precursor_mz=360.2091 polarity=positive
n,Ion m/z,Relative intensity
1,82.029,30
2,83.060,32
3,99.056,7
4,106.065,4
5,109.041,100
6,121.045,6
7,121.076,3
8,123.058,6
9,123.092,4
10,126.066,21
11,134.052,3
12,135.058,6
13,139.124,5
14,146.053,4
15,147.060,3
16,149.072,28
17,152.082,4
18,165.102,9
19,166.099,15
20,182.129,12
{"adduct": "[M+H]+", "candidate_formulas": "C15H29F4N3S (0.0 ppm), C20H26FN3O2 (+2.6 ppm), C12H31ClFN7S (-4.4 ppm); 41 CHNOPSFCl formulas within 10 ppm", "formula": "C20H26FN3O2", "rdbe": "9", "smiles": "Cn1cc(C(=O)NC2(c3cccc(F)c3)CCOCC2)c(C(C)(C)C)n1", "instrument": "Bruker timsTOF Pro 2", "collision_energy": "60 eV", "ccs": "193.0"}
